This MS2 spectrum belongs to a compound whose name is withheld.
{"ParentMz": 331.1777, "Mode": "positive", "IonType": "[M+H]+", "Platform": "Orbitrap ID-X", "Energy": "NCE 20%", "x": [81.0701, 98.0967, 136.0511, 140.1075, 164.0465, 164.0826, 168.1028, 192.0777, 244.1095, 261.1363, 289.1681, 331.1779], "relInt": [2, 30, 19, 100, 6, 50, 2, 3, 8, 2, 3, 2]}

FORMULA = C17H22N4O3
SMILES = CCOc1ncccc1-c1noc(C(NC(C)=O)C2CCCC2)n1
